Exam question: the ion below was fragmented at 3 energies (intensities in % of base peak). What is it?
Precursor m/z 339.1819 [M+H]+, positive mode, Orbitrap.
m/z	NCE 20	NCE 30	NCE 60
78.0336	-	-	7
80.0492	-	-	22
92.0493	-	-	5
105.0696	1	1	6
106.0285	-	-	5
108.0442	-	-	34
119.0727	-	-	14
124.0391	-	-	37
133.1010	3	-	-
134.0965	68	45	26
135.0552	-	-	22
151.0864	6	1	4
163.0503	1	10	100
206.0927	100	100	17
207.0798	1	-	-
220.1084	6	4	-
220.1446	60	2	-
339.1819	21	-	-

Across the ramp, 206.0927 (C10H12N3O2+) is the base peak at the low end and 163.0503 (C8H7N2O2+) at the high end.
Which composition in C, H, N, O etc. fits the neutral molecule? C19H22N4O2. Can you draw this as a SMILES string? CNC(=O)c1ccc(C(=O)N2CCN(C)CC2c2ccccc2)cn1.
